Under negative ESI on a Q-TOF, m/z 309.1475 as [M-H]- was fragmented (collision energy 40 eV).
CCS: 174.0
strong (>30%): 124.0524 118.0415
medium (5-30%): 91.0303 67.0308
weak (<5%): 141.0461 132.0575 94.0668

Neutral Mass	310.1542
Precursor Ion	C16H17N6O-
Fragments	124.0524 C5H6N3O-; 118.0415 C6H4N3-; 91.0303 C5H3N2-; 67.0308 C3H3N2-
Formula	C16H18N6O
Rdbe	11
Groups	amide, aniline nitrogen, nitrile, pyridine, piperidine, pyrazole
Smiles	CNC(=O)c1ccn(C2CCCN(c3ccc(C#N)cn3)C2)n1
